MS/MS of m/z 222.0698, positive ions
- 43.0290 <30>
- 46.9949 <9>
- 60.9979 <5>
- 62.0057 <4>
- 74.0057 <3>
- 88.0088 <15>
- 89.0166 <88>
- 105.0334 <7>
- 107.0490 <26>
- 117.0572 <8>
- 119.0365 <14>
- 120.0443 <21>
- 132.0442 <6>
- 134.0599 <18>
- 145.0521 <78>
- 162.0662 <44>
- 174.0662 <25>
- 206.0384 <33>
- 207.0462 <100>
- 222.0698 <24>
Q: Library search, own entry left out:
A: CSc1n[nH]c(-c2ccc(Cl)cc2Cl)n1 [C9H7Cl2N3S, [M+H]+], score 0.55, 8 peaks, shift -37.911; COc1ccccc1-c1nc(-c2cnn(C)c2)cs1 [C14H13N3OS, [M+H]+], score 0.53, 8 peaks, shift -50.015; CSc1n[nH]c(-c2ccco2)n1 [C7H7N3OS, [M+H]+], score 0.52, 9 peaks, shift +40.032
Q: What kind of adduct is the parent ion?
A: [M+H]+
Q: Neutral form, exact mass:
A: 221.0623
Q: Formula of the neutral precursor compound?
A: C10H11N3OS
Q: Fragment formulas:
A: 207.0462 C9H9N3OS+, 206.0384 C9H8N3OS+, 174.0662 C9H8N3O+, 162.0662 C8H8N3O+, 107.0490 C7H7O+, 105.0334 C7H5O+, 46.9949 CH3S+
Q: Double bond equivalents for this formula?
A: 7
Q: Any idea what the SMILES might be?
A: COc1ccccc1-c1nc(SC)n[nH]1
Q: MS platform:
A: Orbitrap ID-X
Q: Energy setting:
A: NCE 45%
